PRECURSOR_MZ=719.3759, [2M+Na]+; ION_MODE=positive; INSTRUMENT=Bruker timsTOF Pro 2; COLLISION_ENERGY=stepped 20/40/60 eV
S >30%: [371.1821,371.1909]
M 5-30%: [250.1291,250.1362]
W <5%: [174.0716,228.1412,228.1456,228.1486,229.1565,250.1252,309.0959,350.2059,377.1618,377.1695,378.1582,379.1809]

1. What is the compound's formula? C21H24N4O
2. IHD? 12
3. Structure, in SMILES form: Cc1cc(C)c(C(=O)N2CCc3c(ncn3CCc3ccccc3)C2)[nH]1
